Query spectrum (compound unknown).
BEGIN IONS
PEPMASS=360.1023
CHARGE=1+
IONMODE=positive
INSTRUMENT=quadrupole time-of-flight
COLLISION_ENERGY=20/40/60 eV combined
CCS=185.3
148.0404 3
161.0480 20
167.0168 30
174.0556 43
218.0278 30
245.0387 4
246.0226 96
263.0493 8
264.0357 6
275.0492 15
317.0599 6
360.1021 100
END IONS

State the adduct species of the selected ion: [M+H]+. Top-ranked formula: C17H17N3O4S. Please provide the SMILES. CNC(=O)C1CN(C(=O)c2csc(-c3ccc4c(c3)OCCO4)n2)C1. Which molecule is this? 1-[2-(2,3-dihydro-1,4-benzodioxin-6-yl)-1,3-thiazole-4-carbonyl]-N-methylazetidine-3-carboxamide.
